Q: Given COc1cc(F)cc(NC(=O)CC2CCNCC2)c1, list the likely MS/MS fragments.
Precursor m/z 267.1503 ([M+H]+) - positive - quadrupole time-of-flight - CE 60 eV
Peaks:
strong (>30%): 82.066 [C5H8N+]
medium (5-30%): 67.043 [C4H5N+] 80.050 83.050 [C5H7O+] 95.030 [C6H4F+] 99.048 [C5H6FN+] 110.017 [C6H3FO+] 113.040 [C6H6FO+]
